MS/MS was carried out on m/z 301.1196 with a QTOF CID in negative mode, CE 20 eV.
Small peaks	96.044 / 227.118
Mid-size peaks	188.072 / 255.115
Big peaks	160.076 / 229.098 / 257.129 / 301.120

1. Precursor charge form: [M-H]-
2. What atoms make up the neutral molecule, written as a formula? C16H18N2O4
3. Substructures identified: carboxylic acid, amide, lactam, benzene ring, pyrrolidine
4. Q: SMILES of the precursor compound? O=C(O)C1CCCN1C(=O)c1ccc(N2CCCC2=O)cc1
